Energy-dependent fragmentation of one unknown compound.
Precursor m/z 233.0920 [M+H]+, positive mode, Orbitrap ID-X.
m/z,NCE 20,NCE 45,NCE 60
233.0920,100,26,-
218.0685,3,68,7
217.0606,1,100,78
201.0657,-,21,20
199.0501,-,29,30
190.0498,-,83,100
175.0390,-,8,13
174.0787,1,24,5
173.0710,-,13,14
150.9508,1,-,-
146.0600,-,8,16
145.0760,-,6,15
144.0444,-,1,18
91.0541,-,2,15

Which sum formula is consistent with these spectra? C12H12N2O3
Write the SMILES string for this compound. COc1ccc(C(=O)O)cc1-c1ccnn1C
